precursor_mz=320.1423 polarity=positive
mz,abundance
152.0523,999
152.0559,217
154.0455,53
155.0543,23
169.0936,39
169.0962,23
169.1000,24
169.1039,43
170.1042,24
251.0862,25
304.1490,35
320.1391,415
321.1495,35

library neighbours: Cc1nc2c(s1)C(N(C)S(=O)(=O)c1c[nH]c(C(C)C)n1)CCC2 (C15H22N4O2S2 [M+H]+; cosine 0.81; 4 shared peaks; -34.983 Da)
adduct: [M+H]+
formula: C16H21N3O2S
fragments: 152.0559 C7H8N2O2+; 152.0523 C8H10NS+
smiles: C1(C(=O)NC(C)c2csc(C3CC3)n2)CC(=O)N(C2CC2)C1
instrument: Bruker timsTOF Pro 2
collision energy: 20 eV
ccs: 174.8
